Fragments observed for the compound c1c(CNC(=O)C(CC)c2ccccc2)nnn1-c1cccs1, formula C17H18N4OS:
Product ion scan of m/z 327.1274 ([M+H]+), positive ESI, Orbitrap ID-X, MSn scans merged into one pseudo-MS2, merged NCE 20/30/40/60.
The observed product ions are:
{"ions": {"65.0385": 37, "68.9792": 5, "91.0541": [81, "C7H7+"], "92.0493": 16, "109.0105": 36, "110.0058": 4, "110.0599": 2, "119.0855": [31, "C9H11+"], "136.0215": 100, "153.0480": 10, "154.0321": 5, "181.0543": [45, "C7H9N4S+"], "200.1071": 3, "327.1291": 11}}
